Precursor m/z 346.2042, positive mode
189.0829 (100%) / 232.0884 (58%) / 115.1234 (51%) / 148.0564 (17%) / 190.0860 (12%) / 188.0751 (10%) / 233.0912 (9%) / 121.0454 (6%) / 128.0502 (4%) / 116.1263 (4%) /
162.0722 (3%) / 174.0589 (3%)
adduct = [M+H]+
formula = C18H24FN5O
groups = tertiary amine; urea; benzene ring; imidazole; aryl fluoride
smiles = CN1CCCN(C(=O)NC(c2cccc(F)c2)c2nccn2C)CC1
name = N-[(3-fluorophenyl)(1-methyl-1H-imidazol-2-yl)methyl]-4-methyl-1,4-diazepane-1-carboxamide
instrument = Bruker timsTOF Pro 2
collision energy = stepped 20/40/60 eV
ccs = 178.1
